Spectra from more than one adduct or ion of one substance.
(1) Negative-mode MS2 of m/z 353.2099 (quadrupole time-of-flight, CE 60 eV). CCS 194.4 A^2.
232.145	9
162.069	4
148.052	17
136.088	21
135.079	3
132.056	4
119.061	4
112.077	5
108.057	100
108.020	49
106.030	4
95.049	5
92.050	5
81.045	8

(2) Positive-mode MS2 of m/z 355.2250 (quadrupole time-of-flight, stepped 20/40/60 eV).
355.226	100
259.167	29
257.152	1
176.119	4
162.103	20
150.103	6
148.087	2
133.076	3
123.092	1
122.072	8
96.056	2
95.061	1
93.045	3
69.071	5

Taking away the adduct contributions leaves 354.2172 from 353.2099 as [M-H]-, 354.2177 from 355.2250 as [M+H]+.
- Provide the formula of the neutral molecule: C19H26N6O
- Main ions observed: from the [M+H]+ precursor, 259.167 C13H19N6+, 162.103 C9H12N3+, 150.103 C8H12N3+, 122.072 C6H8N3+, 69.071 C5H9+
- Structure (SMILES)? C(=O)(Nc1c[nH]nc1C1CCCN(c2cncc(C)n2)C1)C1CCCC1
